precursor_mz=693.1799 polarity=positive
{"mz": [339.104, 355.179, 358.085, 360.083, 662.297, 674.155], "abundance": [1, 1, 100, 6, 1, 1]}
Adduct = [2M+Na]+
Formula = C14H22ClNO4S
Instrument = Bruker timsTOF Pro 2
Collision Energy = 20 eV
Ccs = 250.0
